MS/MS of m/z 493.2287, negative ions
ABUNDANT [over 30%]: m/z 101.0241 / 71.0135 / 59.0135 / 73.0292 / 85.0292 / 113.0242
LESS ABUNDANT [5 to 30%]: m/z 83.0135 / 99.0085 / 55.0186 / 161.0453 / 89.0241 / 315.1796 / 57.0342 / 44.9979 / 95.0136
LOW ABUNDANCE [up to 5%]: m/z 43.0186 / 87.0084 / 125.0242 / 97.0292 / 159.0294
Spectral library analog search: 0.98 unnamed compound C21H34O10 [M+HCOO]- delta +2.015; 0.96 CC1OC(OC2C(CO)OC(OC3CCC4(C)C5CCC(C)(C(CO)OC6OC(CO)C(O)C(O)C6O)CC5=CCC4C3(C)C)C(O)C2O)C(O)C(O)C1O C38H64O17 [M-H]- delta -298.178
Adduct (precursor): [M+HCOO]-
Formula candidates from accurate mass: C21H36O10 (-0.8 ppm), C16H36ClF2N6O2P (+2.5 ppm), C25H36O5S (+4.8 ppm); 69 CHNOPSFCl formulas within 5 ppm
Proposed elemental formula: C21H36O10
Write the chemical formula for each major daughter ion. 113.0242 C5H5O3-; 101.0241 C4H5O3-; 99.0085 C4H3O3-; 85.0292 C4H5O2-; 83.0135 C4H3O2-; 73.0292 C3H5O2-; 71.0135 C3H3O2-; 59.0135 C2H3O2-
Molecule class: Prenol lipids / Terpene glycosides
Which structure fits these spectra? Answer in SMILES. CC1(C)C2CCC(COC3OC(COC4OCC(O)(CO)C4O)C(O)C(O)C3O)C1C2
Which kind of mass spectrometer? Orbitrap ID-X
Which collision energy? NCE 60%
